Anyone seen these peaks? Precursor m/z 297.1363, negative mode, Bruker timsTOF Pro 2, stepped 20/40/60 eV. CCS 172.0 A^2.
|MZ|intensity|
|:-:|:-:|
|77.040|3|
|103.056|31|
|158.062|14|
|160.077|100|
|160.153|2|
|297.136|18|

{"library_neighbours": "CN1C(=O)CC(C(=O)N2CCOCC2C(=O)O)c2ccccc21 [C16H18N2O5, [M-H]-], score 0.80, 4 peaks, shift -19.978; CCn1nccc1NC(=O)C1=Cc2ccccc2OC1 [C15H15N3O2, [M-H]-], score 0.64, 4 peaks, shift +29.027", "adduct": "[M-H]-", "neutral_mass": "298.1430", "formula": "C16H18N4O2", "groups": "amide; lactam; benzene ring; pyrazole", "smiles": "CCn1nccc1NC(=O)C1CN(C)C(=O)c2ccccc21"}
